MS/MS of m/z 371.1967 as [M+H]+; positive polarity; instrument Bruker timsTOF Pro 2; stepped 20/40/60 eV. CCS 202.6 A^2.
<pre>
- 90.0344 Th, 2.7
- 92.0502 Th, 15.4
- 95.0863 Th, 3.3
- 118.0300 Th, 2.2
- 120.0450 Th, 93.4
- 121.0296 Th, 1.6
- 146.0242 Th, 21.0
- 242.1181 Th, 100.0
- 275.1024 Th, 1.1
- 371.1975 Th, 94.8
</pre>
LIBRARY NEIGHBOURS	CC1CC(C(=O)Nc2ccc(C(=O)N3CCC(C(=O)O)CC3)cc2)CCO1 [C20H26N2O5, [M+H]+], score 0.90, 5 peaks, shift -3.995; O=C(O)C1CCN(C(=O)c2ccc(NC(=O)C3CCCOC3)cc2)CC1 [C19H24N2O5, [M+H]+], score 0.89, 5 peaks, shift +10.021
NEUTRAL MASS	370.1893
CANDIDATE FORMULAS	C21H26N2O4 (+0.4 ppm), C22H27FN2S (+4.1 ppm), C11H27FN8O3S (-4.5 ppm), C16H32FO6P (-7.1 ppm); 61 CHNOPSFCl formulas within 10 ppm
FORMULA	C21H26N2O4
SMILES	O=C(CC1=CCCCC1)Nc1ccc(C(=O)N2CCC(C(=O)O)CC2)cc1
